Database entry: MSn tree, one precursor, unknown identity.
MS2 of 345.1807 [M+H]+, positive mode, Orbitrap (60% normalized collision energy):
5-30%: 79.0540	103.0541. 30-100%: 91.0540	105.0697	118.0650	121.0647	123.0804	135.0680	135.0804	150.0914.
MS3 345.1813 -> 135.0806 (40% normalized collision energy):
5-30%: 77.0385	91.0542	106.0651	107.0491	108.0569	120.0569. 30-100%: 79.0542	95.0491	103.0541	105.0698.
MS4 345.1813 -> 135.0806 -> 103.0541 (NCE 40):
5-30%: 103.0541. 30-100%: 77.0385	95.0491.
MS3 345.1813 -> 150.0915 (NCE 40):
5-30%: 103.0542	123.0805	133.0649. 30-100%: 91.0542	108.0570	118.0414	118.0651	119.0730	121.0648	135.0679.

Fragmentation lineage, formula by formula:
C19H25N2O4+ -(C10H14N2O3)-> C9H11O+ -(CH4O)-> C8H7+
C19H25N2O4+ -(C10H13NO3)-> C9H12NO+
Q: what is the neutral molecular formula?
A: C19H24N2O4
Q: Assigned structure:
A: O=C(NCC(O)c1cccc(OC)c1)NC(C)c1cccc(OC)c1
